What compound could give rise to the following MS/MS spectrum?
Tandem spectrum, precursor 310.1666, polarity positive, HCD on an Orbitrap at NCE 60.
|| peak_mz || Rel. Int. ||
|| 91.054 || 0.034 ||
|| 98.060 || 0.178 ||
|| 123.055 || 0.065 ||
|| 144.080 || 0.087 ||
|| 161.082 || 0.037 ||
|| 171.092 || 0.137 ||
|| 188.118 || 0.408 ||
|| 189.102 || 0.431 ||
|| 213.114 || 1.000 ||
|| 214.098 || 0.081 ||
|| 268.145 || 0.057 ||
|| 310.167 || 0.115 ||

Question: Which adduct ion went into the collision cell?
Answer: [M+H]+
Question: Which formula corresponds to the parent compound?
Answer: C17H19N5O
Question: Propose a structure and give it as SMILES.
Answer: Cc1cc(C)c2nc(Nc3nc(=O)c(C)c(C)[nH]3)nc(C)c2c1
